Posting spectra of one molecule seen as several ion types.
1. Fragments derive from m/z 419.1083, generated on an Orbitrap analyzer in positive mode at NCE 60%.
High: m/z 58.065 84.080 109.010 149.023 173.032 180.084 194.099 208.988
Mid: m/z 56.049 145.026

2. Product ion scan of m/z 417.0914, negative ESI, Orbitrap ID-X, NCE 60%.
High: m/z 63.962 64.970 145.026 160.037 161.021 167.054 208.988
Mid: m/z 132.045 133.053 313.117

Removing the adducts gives 418.1010 from 419.1083 as [M+H]+; 418.0987 from 417.0914 as [M-H]-.
Formula: C18H21F3N2O2S2
Fragments: from the [M-H]- precursor, 145.026 C7H4F3-; 64.970 HO2S-; 63.962 O2S-
Smiles: O=S(=O)(NCCN1CCC(c2cccs2)CC1)c1ccc(C(F)(F)F)cc1
